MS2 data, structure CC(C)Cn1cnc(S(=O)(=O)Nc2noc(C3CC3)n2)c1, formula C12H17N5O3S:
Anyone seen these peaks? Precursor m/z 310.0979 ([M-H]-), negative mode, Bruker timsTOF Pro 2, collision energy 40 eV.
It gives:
{"mz": [227.068, 227.060, 187.055, 123.093, 80.038, 63.963],
 "rel_int": [30, 108, 367, 999, 21, 49]}
Collision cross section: 177.5
